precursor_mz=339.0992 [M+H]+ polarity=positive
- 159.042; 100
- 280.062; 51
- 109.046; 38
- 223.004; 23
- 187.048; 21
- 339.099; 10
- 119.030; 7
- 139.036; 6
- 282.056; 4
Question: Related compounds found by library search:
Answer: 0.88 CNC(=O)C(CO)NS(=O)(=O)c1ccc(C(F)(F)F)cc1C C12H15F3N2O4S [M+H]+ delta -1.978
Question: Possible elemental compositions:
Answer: C13H17F3N2O3S (+2.1 ppm), C18H14F4O2 (-3.2 ppm), C12H19ClF4O4 (+3.3 ppm), C9H17F3N2O8 (-5.3 ppm), C15H18ClF3O3 (+6.7 ppm); 98 CHNOPSFCl formulas within 10 ppm
Question: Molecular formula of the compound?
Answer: C13H17F3N2O3S
Question: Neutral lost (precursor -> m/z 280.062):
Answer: C2H5NO
Question: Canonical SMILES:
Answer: CCN(CC(=O)NC)S(=O)(=O)c1ccc(C)c(C(F)(F)F)c1
Question: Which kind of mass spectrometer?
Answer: Bruker timsTOF Pro 2
Question: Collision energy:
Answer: 20/40/60 eV combined
Question: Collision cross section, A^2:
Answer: 171.9
